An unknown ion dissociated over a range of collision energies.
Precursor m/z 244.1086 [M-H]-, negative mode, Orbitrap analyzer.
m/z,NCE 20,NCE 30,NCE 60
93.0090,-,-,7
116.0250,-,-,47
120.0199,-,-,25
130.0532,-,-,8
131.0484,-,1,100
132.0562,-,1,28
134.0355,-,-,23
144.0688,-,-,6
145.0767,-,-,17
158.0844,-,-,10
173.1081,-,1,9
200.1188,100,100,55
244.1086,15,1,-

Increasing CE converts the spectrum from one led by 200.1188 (C12H14N3-) to one led by 131.0484 (C7H5N3-).
1. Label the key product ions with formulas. 200.1188 C12H14N3-; 134.0355 C6H4N3O-; 132.0562 C7H6N3-; 131.0484 C7H5N3-; 116.0250 C6H2N3-
2. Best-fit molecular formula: C13H15N3O2
3. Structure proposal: Cc1cc(C(=O)O)c2cnn(C3CCCC3)c2n1
